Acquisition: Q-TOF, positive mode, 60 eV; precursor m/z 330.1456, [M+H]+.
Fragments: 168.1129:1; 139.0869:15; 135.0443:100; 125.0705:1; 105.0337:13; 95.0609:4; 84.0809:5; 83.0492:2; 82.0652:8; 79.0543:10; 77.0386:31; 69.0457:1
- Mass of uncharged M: 329.1376
- Formula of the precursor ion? C17H20N3O4+
- Peak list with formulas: 139.0869 C7H11N2O+; 135.0443 C8H7O2+; 105.0337 C7H5O+; 79.0543 C6H7+; 77.0386 C6H5+
- What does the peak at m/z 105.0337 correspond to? C7H5O+
- Single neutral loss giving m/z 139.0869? C10H9NO3
- Do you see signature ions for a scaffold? 135.0443 = methylenedioxybenzyl or methoxybenzoyl, 84.0809 = tetrahydropyridinium (piperidine type), 77.0386 = phenyl
- Top-ranked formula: C17H19N3O4
- RDBE: 10
- Functional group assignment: amide; benzene ring; piperidine
- Structure, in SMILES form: Cc1noc(C2CCCN(C(=O)Cc3ccc4c(c3)OCO4)C2)n1
- State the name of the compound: 2-(1,3-dioxaindan-5-yl)-1-[3-(3-methyl-1,2,4-oxadiazol-5-yl)piperidin-1-yl]ethan-1-one
